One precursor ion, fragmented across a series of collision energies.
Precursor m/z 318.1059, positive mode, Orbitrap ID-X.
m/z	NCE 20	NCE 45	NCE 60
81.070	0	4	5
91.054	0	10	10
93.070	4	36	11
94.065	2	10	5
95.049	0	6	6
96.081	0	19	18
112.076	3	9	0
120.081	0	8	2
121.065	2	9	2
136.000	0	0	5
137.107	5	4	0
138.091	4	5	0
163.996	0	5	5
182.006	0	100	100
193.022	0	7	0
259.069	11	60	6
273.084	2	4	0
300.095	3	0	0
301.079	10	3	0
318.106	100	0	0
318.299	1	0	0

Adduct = [M+H]+
Formula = C13H14F3N3O3
Smiles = O=C1CCC2CN(C(=O)c3coc(C(F)(F)F)n3)CCC2N1
